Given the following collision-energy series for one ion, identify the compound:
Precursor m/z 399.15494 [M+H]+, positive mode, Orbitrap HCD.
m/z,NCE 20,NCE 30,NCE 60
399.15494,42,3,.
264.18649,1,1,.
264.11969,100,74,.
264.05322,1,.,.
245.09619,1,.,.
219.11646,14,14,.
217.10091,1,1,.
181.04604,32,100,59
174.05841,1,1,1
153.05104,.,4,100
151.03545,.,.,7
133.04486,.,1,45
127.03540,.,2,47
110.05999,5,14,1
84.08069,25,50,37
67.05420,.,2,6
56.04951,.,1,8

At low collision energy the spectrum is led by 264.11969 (C15H16F2NO+); at high energy, 153.05104 (C9H7F2+) takes over.
1. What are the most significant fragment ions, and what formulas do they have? 264.11969 C15H16F2NO+; 219.11646 C9H19N2O2S+; 181.04604 C10H7F2O+; 153.05104 C9H7F2+; 133.04486 C9H6F+; 127.03540 C7H5F2+; 110.05999 C6H8NO+; 84.08069 C5H10N+
2. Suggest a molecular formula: C19H24F2N2O3S
3. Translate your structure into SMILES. O=C(C1CC1c1c(F)cccc1F)N1CCC(N2CCS(=O)(=O)CC2)CC1
